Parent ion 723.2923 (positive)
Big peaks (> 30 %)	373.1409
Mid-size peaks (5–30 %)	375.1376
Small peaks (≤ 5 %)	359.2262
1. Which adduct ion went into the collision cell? [2M+Na]+
2. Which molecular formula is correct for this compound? C17H23ClN4O2
3. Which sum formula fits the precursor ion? C34H46Cl2N8NaO4+
4. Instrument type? Bruker timsTOF Pro 2
5. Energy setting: 20 eV
6. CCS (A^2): 252.4
